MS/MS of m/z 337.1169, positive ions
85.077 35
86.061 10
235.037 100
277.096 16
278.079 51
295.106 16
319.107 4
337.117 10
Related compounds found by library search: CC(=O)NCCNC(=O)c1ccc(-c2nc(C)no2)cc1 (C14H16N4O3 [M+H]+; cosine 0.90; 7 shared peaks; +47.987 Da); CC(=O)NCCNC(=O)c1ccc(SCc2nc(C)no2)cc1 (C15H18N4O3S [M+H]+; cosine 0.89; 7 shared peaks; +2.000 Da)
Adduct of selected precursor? [M+H]+
Deduce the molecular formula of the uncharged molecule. C17H15F3N2O2
functional_groups: amide; benzene ring; aryl fluoride
Predicted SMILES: CC(=O)NCCNC(=O)c1ccc(-c2cc(F)c(F)c(F)c2)cc1
Instrument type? Bruker timsTOF Pro 2
CE: 20 eV
CCS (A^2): 181.7
